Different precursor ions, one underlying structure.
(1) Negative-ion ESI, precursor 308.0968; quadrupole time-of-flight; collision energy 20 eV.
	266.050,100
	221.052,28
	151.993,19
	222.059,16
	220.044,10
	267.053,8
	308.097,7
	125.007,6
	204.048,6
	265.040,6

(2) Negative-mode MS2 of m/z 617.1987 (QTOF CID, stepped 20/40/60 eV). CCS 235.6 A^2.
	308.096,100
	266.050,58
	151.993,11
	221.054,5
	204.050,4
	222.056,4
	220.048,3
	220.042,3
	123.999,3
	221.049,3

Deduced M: 309.1041 from 308.0968 as [M-H]-, 309.1030 from 617.1987 as [2M-H]-.
Q: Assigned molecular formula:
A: C15H19NO4S
Q: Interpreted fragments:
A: from the [M-H]- precursor, 266.050 C12H12NO4S-, 222.059 C11H12NO2S-, 221.052 C11H11NO2S-, 220.044 C11H10NO2S-, 151.993 C7H4O2S-
Q: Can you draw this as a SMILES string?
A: CC(C)S(=O)c1ccc(C(=O)N2CCCC2C(=O)O)cc1
